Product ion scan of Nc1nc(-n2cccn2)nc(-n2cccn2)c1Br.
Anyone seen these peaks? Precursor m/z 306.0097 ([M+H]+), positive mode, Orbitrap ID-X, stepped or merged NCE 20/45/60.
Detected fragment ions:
0-5% | 81.045; 132.043; 134.059; 160.062 [C7H6N5+]; 169.935 [C4HBrN3+]; 195.951
5-30% | 67.029 [C3H3N2+]; 117.032; 144.940; 159.054 [C7H5N5+]; 200.081; 227.091 [C10H9N7+]; 237.972 [C7H5BrN5+]
30-100% | 69.044 [C3H5N2+]; 94.040; 306.010 [C10H9BrN7+]
